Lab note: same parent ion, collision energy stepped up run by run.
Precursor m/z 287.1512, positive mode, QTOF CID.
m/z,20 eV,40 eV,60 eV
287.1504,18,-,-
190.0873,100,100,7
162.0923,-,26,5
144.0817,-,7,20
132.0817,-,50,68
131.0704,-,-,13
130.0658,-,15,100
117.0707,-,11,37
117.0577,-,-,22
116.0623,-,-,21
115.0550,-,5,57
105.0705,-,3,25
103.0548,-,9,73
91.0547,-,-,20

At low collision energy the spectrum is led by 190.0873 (C11H12NO2+); at high energy, 130.0658 (C9H8N+) takes over.
Adduct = [M+H]+
Formula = C15H18N4O2
Smiles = CCn1ncnc1CN1Cc2ccccc2C(C(=O)O)C1
